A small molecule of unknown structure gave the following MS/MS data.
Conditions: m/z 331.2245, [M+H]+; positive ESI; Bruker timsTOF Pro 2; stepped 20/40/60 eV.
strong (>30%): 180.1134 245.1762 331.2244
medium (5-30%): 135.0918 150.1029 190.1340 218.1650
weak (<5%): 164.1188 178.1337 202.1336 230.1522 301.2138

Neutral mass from [M+H]+: 331.2245 - 1.0073 = 330.2172 Da.
Only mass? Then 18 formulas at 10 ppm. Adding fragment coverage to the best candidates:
C17H26N6O +1.3 ppm, 100%
C16H30N2O5 +5.3 ppm, 81%
C17H31FN2OS +9.4 ppm, 73%
With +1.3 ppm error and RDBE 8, C17H26N6O fits the fragments better than the alternatives.
Key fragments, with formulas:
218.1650 C13H20N3+, loss of C4H7N3O
190.1340 C11H16N3+, loss of C6H11N3O
180.1134 C9H14N3O+, loss of C8H13N3
150.1029 C8H12N3+, loss of C9H15N3O
135.0918 C8H11N2+, loss of C9H16N4O
Substructures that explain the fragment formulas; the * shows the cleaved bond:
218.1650 *C1CCCN(c2cc(CC)nc(CC)n2)C1
180.1134 *CCCC(C*)c1nnc(CO)n1C
150.1029 *N(*)c1cc(CC)nc(CC)n1
135.0918 *c1cc(CC)nc(CC)n1
What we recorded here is {5-[1-(2,6-diethylpyrimidin-4-yl)piperidin-3-yl]-4-methyl-4H-1,2,4-triazol-3-yl}methanol, with formula C17H26N6O and SMILES CCc1cc(N2CCCC(c3nnc(CO)n3C)C2)nc(CC)n1.
